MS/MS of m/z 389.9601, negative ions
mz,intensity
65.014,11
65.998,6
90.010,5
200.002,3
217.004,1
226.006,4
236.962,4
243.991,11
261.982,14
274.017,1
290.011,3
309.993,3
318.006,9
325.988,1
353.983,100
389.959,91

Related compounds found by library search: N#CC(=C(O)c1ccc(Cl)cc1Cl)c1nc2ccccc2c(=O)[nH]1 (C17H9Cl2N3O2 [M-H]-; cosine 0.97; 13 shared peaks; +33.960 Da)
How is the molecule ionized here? [M-H]-
Give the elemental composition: C17H8Cl3N3O2
Putative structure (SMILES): N#CC(=C(O)c1ccc(Cl)cc1Cl)c1nc2cc(Cl)ccc2c(=O)[nH]1
Compound: Ciliobrevin D
Which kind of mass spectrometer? Orbitrap ID-X
Collision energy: stepped or merged NCE 20/30/60
